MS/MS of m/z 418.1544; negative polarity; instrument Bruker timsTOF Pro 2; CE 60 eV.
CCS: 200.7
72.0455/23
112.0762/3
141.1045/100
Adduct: [M+HCOO]-
Neutral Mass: 373.1557
Candidate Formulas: C20H24ClN3O2 (+1.3 ppm), C19H24N3O3P (+1.8 ppm), C12H29Cl2N7S (-5.4 ppm), C25H24ClN (-9.5 ppm); 74 CHNOPSFCl formulas within 10 ppm
Formula: C20H24ClN3O2
Fragments: 141.1045 C7H13N2O-; 112.0762 C6H10NO-; 72.0455 C3H6NO-
Smiles: O=C(NC(C)c1ccc(Cl)c2ccccc12)N1CCCC(C(=O)NC)C1
